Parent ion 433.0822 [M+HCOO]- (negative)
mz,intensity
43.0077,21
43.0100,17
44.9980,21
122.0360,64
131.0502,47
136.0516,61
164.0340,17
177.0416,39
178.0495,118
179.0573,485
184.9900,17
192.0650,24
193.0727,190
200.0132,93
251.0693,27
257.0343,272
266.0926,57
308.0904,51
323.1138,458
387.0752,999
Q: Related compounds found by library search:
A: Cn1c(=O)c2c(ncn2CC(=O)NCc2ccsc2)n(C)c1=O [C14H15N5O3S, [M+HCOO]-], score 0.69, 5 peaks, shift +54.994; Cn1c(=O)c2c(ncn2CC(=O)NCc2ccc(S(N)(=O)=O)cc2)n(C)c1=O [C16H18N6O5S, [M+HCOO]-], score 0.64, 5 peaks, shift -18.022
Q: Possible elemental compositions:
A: C17H16N4O5S (-0.4 ppm), C10H21F4N2O5PS (-1.3 ppm), C20H12F4N2O2 (+1.3 ppm), C18H17FN4OS2 (+3.1 ppm), C20H15F3N2OS (-4.4 ppm); 94 CHNOPSFCl formulas within 5 ppm
Q: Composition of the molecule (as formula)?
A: C17H16N4O5S
Q: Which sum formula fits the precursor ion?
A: C18H17N4O7S-
Q: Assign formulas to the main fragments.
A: 387.0752 C17H15N4O5S-; 257.0343 C8H9N4O4S-; 179.0573 C7H7N4O2-
Q: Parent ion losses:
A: CH2O2 (formic acid from the adduct) to 387.0752
Q: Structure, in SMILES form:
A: Cn1c(=O)c2c(nc(S(C)(=O)=O)n2C)n(CC#Cc2cccc(O)c2)c1=O
Q: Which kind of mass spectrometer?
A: Orbitrap ID-X, MSn scans merged into one pseudo-MS2
Q: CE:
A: merged NCE 15/20/40/60
